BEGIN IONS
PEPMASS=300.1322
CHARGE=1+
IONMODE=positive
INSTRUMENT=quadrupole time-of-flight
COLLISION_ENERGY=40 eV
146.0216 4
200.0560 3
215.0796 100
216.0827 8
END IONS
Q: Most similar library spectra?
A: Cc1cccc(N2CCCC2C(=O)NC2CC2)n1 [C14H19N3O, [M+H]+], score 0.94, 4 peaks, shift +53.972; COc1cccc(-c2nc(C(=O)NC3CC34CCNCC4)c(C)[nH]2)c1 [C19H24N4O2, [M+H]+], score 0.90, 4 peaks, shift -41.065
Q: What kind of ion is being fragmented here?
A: [M+H]+
Q: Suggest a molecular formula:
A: C14H16F3N3O
Q: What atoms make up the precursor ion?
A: C14H17F3N3O+
Q: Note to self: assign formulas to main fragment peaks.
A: 215.0796 C10H10F3N2+; 146.0216 C6H3F3N+
Q: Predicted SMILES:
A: O=C(NC1CC1)C1CCCN1c1ccc(C(F)(F)F)cn1
